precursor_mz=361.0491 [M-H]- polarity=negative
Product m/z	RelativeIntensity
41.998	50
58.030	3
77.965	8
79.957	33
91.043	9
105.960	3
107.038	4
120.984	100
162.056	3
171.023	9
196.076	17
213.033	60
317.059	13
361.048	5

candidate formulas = C14H12Cl2N8 (+0.5 ppm), C16H14N2O6S (-2.4 ppm), C10H19ClN2O8S (+3.6 ppm); 78 CHNOPSFCl formulas within 5 ppm
formula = C16H14N2O6S
fragments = 213.033 C8H9N2O3S-, 120.984 C2H3NO3S-, 41.998 CNO-
class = Benzene and substituted derivatives / Anilides
name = Phthalylsulfacetamide
smiles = CC(=O)NS(=O)(=O)c1ccc(NC(=O)c2ccccc2C(=O)O)cc1
instrument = Orbitrap ID-X, MSn scans merged into one pseudo-MS2
collision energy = merged NCE 15/20/40/60
